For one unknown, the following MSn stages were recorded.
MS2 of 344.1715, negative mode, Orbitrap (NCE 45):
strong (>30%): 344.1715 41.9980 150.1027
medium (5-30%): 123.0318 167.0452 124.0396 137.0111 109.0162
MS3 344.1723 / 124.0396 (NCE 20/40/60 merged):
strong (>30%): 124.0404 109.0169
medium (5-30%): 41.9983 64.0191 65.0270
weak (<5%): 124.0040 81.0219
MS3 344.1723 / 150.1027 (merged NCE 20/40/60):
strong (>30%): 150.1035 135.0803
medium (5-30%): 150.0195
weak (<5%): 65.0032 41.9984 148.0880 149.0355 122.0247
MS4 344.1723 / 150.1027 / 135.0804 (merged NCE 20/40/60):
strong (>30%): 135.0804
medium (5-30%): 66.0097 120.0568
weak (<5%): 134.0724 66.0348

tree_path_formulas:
C17H22N5O3-, minus C11H16N4O gives C6H6NO2-
C17H22N5O3-, minus C9H10N2O3 gives C8H12N3-, minus CH3 gives C7H9N3-
adduct: [M-H]-
formula: C17H23N5O3
smiles: COc1nc(OC)ccc1C(=O)N1CCC(c2n[nH]c(CC)n2)CC1
name: 3-[4-(5-ETHYL-4H-1,2,4-TRIAZOL-3-YL)PIPERIDINE-1-CARBONYL]-2,6-DIMETHOXYPYRIDINE
